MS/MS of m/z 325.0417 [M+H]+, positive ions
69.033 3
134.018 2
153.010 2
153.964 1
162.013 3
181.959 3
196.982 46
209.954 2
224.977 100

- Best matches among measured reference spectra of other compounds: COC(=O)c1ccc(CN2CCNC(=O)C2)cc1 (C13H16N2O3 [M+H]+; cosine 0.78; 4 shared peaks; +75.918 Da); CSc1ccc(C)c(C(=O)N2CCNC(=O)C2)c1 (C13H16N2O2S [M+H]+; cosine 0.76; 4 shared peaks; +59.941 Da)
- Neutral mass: 324.0335
- Anyone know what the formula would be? C14H13ClN2O3S
- What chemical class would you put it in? Organoheterocyclic compounds > Benzothiophenes > 1-benzothiophenes
- Functional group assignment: amide, methoxy, benzene ring, thiophene, aryl chloride
- Inferred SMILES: O(C)c1ccc2c(Cl)c(C(=O)NNC(=O)C3CC3)sc2c1
- MS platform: Orbitrap ID-X
- Which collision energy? stepped or merged NCE 15/20/60
